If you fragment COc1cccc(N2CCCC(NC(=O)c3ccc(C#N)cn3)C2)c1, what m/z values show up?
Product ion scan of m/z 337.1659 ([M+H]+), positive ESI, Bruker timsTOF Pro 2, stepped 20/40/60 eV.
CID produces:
190.123 (100, C12H16NO+), 337.166 (77, C19H21N4O2+), 162.092 (22, C10H12NO+), 134.061 (17, C8H8NO+), 175.100 (16, C9H11N4+), 188.107 (14, C12H14NO+), 107.050 (11, C7H7O+), 147.105 (10, C10H13N+), 103.030 (10, C6H3N2+), 160.076 (9, C10H10NO+), 146.097 (8, C10H12N+), 136.076 (7, C8H10NO+)
CCS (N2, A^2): 191.9
